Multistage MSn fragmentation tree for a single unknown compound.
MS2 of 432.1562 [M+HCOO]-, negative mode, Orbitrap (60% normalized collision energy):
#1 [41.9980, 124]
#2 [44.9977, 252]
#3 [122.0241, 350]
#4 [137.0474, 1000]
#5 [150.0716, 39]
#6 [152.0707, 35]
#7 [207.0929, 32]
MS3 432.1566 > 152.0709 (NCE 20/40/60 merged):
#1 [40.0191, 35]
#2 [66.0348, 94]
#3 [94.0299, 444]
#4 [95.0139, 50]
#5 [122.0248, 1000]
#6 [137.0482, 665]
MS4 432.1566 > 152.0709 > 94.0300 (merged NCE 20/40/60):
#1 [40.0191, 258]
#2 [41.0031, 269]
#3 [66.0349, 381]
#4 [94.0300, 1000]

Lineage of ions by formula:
C21H23FN3O6- -(C13H13FN2O4)-> C8H10NO2- -(C3H6O)-> C5H4NO-
Proposed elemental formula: C20H22FN3O4. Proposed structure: N(CC1CC(=O)N(c2ccc(F)cc2)C1)C(=O)Nc1cccc(OC)c1OC.
